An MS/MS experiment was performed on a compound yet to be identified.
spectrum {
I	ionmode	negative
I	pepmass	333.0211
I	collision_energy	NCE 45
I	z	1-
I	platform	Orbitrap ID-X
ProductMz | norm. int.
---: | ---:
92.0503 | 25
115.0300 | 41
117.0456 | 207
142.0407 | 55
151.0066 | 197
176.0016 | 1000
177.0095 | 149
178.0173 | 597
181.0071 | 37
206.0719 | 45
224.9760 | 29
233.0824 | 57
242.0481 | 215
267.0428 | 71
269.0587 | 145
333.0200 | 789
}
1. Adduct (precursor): [M-H]-
2. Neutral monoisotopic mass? 334.0291
3. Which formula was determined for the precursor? C14H10ClN4O2S-
4. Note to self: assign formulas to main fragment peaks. 178.0173 C8H5ClN3-; 177.0095 C8H4ClN3-; 176.0016 C8H3ClN3-; 142.0407 C8H4N3-
5. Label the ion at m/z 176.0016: C8H3ClN3-
6. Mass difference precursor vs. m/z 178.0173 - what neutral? C6H5NO2S
7. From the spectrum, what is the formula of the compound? C14H11ClN4O2S
8. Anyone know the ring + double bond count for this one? 11
9. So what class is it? Benzenoids > Benzene and substituted derivatives > Benzenesulfonamides
10. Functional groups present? aniline nitrogen, sulfonamide, benzene ring, aryl chloride
11. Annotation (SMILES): Nc1ccc(S(=O)(=O)Nc2cnc3c(Cl)cccc3n2)cc1
12. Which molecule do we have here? Chlorsulfaquinoxaline
